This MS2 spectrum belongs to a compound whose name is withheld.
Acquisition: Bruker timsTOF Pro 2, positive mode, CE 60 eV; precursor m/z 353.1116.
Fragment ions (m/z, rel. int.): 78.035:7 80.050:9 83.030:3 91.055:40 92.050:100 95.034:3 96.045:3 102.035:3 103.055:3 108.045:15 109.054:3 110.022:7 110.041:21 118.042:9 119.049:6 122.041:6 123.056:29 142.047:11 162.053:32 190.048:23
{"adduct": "[M+H]+", "neutral_mass": "352.1035", "precursor_ion": "C17H16F3N2O3+", "fragments": "190.048 C8H7F3NO+, 162.053 C7H7F3N+, 142.047 C7H6F2N+, 118.042 C8H6O+, 108.045 C6H6NO+", "formula": "C17H15F3N2O3", "rdbe": "10", "groups": "amide, benzene ring, pyridine, trifluoromethyl", "smiles": "O=C(NCc1cccnc1OCC(F)(F)F)C1Cc2ccccc2O1"}
